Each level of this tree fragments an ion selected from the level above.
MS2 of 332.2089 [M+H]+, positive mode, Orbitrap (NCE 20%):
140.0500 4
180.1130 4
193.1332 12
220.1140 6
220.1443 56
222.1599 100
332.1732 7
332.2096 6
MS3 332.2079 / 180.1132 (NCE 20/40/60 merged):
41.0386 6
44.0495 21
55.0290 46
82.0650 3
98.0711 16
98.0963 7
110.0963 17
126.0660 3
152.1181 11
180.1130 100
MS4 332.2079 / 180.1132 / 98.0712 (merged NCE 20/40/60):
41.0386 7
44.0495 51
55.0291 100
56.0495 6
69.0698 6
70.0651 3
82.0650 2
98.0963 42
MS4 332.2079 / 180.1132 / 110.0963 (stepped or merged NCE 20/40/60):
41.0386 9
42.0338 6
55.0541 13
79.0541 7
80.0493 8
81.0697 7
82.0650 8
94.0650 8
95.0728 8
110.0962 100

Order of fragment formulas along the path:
C17H26N5O2+, minus C8H12N2O gives C9H14N3O+, minus C5H6O gives C4H8N3+
C17H26N5O2+, minus C8H12N2O gives C9H14N3O+, minus C2H2N2O gives C7H12N+
Question: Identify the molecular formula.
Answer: C17H25N5O2
Question: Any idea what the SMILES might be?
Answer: Cc1cnc(OCC2CCCN(Cc3nc(C(C)C)no3)C2)nc1
